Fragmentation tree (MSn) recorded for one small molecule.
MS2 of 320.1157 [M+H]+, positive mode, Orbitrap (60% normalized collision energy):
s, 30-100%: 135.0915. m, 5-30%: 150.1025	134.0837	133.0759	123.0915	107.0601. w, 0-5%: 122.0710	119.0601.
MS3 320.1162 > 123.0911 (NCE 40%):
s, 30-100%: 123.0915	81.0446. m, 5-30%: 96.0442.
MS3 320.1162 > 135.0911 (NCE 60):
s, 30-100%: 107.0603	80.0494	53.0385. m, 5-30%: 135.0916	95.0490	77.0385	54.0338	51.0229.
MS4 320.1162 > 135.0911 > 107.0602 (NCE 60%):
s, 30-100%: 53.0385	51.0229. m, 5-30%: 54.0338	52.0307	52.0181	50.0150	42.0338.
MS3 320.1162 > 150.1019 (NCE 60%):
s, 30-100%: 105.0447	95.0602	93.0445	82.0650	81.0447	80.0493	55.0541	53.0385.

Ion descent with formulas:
C16H19ClN3O2+ -(C9H8ClNO2)-> C7H11N2+
C16H19ClN3O2+ -(C8H8ClNO2)-> C8H11N2+ -(C2H4)-> C6H7N2+
C16H19ClN3O2+ -(C8H7ClO2)-> C8H12N3+
FORMULA: C16H18ClN3O2
SMILES: O=C(COc1ccc(Cl)cc1)NCc1cnn2c1CCCC2
